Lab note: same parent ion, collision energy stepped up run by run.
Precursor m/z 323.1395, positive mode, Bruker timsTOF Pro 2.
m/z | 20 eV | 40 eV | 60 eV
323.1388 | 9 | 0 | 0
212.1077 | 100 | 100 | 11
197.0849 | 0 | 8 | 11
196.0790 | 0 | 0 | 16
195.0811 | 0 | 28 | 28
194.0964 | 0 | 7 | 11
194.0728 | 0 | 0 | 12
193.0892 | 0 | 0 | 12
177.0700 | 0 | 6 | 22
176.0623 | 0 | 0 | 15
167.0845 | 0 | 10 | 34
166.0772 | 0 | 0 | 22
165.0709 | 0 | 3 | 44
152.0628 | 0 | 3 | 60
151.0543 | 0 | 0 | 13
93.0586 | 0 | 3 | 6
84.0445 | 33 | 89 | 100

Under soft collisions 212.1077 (C14H14NO+) leads; under hard collisions 84.0445 (C4H6NO+) leads.
What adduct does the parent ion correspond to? [M+H]+
What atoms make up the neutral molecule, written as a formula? C19H18N2O3
Tentative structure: O=C1CCC(C(=O)Nc2cccc(-c3ccc4c(c3)CCO4)c2)N1
